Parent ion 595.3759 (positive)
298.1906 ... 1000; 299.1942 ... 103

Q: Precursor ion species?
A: [2M+H]+
Q: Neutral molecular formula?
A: C18H23N3O
Q: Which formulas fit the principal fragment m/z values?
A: 298.1906 C18H24N3O+
Q: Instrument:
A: Bruker timsTOF Pro 2
Q: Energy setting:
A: 20 eV
Q: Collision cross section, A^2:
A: 235.9
